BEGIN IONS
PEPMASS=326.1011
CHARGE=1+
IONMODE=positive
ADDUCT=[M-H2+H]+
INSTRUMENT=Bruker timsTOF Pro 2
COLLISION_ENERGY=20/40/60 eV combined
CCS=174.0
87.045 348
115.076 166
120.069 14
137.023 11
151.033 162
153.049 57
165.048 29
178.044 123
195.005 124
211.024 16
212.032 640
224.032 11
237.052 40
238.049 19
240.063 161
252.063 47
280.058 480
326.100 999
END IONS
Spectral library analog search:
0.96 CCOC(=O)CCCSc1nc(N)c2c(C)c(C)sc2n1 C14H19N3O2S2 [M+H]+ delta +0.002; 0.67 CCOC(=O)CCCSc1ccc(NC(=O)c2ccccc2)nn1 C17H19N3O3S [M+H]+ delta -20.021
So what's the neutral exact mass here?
327.1107
Which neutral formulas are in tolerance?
C13H26ClNO2S2 (+0.4 ppm), C18H17NO5 (-3.7 ppm), C9H22ClN7S2 (+8.6 ppm); 53 CHNOPSFCl formulas within 10 ppm
Top-ranked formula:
C18H17NO5
Which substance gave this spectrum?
4-(3-phenoxybenzoyl)morpholine-2-carboxylic acid
Putative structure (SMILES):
O=C(O)C1CN(C(=O)c2cccc(Oc3ccccc3)c2)CCO1
